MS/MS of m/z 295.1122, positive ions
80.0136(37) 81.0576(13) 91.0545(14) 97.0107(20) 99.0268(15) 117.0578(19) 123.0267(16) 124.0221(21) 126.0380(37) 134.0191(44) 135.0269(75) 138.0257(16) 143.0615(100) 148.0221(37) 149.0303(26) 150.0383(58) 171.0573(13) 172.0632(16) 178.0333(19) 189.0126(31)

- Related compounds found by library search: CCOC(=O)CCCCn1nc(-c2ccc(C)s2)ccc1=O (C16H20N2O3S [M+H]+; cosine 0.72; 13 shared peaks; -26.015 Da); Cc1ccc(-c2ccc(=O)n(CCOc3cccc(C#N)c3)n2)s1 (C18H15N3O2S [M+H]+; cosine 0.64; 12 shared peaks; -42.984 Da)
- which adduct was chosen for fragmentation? [M+H]+
- Assigned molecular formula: C14H18N2O3S
- Deduced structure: CCOCC(O)Cn1nc(-c2ccc(C)s2)ccc1=O
- MS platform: Bruker timsTOF Pro 2
- Energy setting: 60 eV
